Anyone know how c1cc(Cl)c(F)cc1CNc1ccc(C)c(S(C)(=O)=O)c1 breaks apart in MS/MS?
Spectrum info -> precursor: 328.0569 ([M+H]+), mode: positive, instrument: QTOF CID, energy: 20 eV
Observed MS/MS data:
143.0067: 100 C7H5ClF+ | 184.0436: 17 C8H10NO2S+ | 249.0726: 8
CCS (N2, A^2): 177.2
